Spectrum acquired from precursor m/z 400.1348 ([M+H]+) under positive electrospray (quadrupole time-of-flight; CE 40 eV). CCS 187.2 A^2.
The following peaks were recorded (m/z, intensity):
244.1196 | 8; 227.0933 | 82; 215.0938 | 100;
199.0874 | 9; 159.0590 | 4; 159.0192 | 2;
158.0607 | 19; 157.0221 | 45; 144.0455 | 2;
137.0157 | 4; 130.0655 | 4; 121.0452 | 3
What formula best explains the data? C20H19ClFN5O. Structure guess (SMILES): Cc1ccc2c(c1)c(=O)n(C)c1nnc(CNC(C)c3ccc(F)cc3Cl)n21.
